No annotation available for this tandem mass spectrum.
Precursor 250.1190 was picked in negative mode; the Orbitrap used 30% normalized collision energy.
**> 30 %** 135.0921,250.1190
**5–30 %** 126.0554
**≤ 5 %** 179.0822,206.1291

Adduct [M-H]- -> M = 250.1190 + 1.0073 = 251.1263 Da
Candidates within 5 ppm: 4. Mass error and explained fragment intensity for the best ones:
C7H18ClN7O +0.6 ppm, 4%
C10H19F2N3S -2.0 ppm, 71%
C12H17N3O3 -2.8 ppm, 100%
C12H17N3O3 explains m/z 126.0554 as C6H8NO2-, a fragment for which C10H19F2N3S has no subformula.
Highest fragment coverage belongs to C12H17N3O3, which deviates by -2.8 ppm and has RDBE 6.
Explaining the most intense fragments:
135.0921 C8H11N2-, loss of C4H5NO3
126.0554 C6H8NO2-, loss of C6H8N2O
It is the C12H17N3O3 compound drawn as CCN1C(=O)CC(C(=O)O)C1c1cnn(C)c1C.
